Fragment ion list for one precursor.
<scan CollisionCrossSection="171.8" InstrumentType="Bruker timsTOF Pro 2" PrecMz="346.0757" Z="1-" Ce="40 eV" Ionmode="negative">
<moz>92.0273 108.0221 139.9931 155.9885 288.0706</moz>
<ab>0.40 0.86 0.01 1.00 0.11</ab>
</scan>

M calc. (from [M-H]-): 346.0757 + 1.0073 = 347.0830 Da
84 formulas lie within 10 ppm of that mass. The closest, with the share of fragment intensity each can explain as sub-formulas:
C11H16F3NO8 +0.5 ppm, 100%
C17H17NO5S +0.7 ppm, 100%
C10H17N7O3S2 -1.3 ppm, 100%
Fragment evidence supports C17H17NO5S and C11H16F3NO8 equally; accepted formula C17H17NO5S at +0.7 ppm with RDBE 10.
Formulas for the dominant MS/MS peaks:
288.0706 C15H14NO3S-, loss of C2H2O2
155.9885 C6H4O3S-, loss of C11H12NO2
92.0273 C6H4O-, loss of C11H12NO4S
Fragment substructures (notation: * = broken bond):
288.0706 *Oc1ccc(S(=O)(=O)N2CCc3c(C)cccc32)cc1
155.9885 *Oc1ccc(S(*)(=O)=O)cc1
92.0273 *Oc1ccc(*)cc1
Assigned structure Cc1cccc2c1CCN2S(=O)(=O)c1ccc(OCC(=O)O)cc1; molecular formula C17H17NO5S.
